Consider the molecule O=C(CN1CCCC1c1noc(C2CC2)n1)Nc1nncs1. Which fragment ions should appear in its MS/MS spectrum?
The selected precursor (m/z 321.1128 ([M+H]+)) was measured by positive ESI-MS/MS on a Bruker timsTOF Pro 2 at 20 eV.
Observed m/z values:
strong (>30%): 211.0652
medium (5-30%): 110.0605 192.1136 321.1138
Collision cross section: 174.6
